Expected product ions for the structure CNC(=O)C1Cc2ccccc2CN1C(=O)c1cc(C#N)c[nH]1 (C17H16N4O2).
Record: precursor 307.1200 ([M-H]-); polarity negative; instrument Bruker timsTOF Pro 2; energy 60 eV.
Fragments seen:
89.014: 5 / 90.022: 22 / 91.029: 100 / 105.070: 4 / 115.055: 5 / 116.025: 42 / 130.065: 3 / 131.050: 3 / 140.052: 4 / 148.051: 3 / 158.061: 23 / 176.072: 3
